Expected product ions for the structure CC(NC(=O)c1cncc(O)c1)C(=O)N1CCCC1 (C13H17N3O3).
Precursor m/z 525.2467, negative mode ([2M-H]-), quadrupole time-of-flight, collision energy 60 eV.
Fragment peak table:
{"mz": [92.0509, 94.0302, 119.0275, 120.0433, 161.0371, 163.0498, 176.0246, 191.0465, 262.1200], "intensity": [6, 14, 4, 7, 3, 7, 4, 62, 100], "ann": ["C6H6N-", "C5H4NO-", "", "", "C8H5N2O2-", "C8H7N2O2-", "", "C9H7N2O3-", "C13H16N3O3-"]}
CCS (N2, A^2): 218.8
